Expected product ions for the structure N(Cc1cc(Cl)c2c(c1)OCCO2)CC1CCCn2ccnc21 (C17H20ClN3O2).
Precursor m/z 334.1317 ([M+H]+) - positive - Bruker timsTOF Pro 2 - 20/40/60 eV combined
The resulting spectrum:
mz,intensity
75.024,2
91.055,6
111.000,4
123.092,3
138.995,3
155.027,8
157.006,19
165.011,5
183.022,100
305.106,2
334.132,63
